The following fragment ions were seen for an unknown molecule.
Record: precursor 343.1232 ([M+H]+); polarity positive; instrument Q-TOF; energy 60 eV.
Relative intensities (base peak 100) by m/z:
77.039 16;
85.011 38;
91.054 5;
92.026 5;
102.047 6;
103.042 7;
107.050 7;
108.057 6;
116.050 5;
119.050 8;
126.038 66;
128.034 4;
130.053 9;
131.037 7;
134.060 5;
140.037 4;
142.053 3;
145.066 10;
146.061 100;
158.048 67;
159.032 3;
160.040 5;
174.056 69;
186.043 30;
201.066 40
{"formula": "C17H18N4O2S", "smiles": "COc1ccc(-c2n[nH]cc2C(=O)NC(C)c2csc(C)n2)cc1", "name": "3-(4-methoxyphenyl)-N-[1-(2-methyl-1,3-thiazol-4-yl)ethyl]-1H-pyrazole-4-carboxamide"}
